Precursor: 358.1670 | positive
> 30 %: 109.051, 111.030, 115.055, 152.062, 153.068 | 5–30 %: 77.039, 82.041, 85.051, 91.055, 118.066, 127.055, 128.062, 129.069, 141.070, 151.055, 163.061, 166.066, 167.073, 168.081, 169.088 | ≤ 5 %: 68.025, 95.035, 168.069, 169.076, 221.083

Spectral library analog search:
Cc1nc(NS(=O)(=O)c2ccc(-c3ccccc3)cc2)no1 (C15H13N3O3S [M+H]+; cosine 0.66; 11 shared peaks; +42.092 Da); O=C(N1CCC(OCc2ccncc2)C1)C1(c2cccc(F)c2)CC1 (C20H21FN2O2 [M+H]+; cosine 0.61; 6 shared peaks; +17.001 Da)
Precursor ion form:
[M+H]+
How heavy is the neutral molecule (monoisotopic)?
357.1590
What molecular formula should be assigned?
C21H19N5O
Interpreted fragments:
169.088 C12H11N+; 168.081 C12H10N+; 167.073 C12H9N+; 152.062 C12H8+; 151.055 C12H7+; 118.066 C8H8N+; 115.055 C9H7+; 91.055 C7H7+
Characteristic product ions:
91.055 = benzyl/tropylium, 77.039 = phenyl
What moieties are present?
amide, benzene ring
Give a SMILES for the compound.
CC1=C(C(=O)Nc2ccccc2)C(C=Cc2ccccc2)n2ncnc2N1
Instrument:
Bruker timsTOF Pro 2
Which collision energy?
60 eV
Collision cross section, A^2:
196.0
